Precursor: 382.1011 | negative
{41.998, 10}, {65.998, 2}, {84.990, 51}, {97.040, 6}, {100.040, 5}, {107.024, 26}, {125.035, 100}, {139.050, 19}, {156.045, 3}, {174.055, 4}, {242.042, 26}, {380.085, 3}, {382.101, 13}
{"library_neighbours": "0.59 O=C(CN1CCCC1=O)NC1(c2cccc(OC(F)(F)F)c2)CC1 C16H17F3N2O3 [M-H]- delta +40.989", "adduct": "[M-H]-", "formula": "C17H16F3N3O4", "fragments": "139.050 C6H7N2O2-; 125.035 C5H5N2O2-; 107.024 C5H3N2O-; 84.990 CF3O-; 41.998 CNO-", "diagnostic_ions": "41.998 = cyanate", "smiles": "COC(=O)c1cnn(CC(=O)NC2(c3ccc(OC(F)(F)F)cc3)CC2)c1", "instrument": "Orbitrap ID-X", "collision_energy": "NCE 30%"}
